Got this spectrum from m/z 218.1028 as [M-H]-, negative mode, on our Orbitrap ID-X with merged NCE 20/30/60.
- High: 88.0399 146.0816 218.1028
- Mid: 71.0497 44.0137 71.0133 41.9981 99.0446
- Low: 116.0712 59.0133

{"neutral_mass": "219.1107", "formula": "C9H17NO5", "fragments": "146.0816 C6H12NO3-; 99.0446 C5H7O2-; 88.0399 C3H6NO2-; 71.0497 C4H7O-; 71.0133 C3H3O2-; 44.0137 CH2NO-; 41.9981 CNO-", "class": "Organooxygen compounds / Alcohols and polyols", "groups": "carboxylic acid; amide; alcohol", "name": "pantothenic acid", "smiles": "CC(C)(CO)C(O)C(=O)NCCC(=O)O"}
